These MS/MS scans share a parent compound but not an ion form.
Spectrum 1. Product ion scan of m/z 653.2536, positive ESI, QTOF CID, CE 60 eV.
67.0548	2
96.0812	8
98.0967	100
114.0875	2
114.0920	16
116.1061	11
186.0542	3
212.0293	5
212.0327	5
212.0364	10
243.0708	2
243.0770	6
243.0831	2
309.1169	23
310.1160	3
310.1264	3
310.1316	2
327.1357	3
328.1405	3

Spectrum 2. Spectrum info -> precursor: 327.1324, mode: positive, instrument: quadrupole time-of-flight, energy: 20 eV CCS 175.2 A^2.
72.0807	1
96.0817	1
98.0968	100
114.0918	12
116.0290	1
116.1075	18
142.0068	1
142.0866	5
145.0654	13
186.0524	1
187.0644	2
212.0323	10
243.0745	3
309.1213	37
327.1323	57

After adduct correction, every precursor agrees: 326.1232 from 653.2536 as [2M+H]+, 326.1251 from 327.1324 as [M+H]+.
Q: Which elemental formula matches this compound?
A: C16H17F3N2O2
Q: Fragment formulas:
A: from the [M+H]+ precursor, 309.1213 C16H16F3N2O+; 212.0323 C10H5F3NO+; 116.1075 C6H14NO+; 114.0918 C6H12NO+; 98.0968 C6H12N+
Q: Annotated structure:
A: CN(C(=O)c1cc2ccc(C(F)(F)F)cc2[nH]1)C1CCCC1O
